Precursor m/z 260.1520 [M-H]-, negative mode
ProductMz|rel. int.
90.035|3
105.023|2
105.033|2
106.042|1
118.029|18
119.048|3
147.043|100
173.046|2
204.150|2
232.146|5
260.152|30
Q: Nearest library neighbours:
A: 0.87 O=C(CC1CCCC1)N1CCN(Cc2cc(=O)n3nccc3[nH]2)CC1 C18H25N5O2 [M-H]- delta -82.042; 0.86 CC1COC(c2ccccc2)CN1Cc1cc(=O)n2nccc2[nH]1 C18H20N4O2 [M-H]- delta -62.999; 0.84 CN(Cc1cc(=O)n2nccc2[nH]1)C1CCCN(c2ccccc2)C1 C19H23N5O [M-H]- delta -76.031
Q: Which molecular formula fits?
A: C13H19N5O
Q: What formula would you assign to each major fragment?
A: 147.043 C7H5N3O-
Q: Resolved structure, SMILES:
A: [nH]1c(CN2CCCC(NC)C2)cc(=O)n2nccc12
Q: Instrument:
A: Bruker timsTOF Pro 2
Q: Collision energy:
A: 40 eV
Q: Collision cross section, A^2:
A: 166.0
